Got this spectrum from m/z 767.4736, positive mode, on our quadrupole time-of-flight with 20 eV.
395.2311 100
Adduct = [2M+Na]+
Formula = C22H32N2O3
